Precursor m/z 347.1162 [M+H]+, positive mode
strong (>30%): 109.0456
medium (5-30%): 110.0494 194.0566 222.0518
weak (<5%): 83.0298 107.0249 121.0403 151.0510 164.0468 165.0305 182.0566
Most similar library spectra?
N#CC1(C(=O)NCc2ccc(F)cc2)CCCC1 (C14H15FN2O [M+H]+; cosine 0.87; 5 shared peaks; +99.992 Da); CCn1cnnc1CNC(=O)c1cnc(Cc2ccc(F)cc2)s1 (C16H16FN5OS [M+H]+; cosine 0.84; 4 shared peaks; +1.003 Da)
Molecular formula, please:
C16H15FN4O4
Precursor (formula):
C16H16FN4O4+
What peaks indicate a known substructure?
109.0456 = fluorobenzyl
In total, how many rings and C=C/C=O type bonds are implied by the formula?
11
Anyone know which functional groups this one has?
amide, alcohol, nitrile, benzene ring, pyrimidine, aryl fluoride
Output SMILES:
N#Cc1cn(CCO)c(=O)n(CC(=O)NCc2ccc(F)cc2)c1=O
Instrument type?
Bruker timsTOF Pro 2
Energy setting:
stepped 20/40/60 eV
Collision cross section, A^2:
196.1
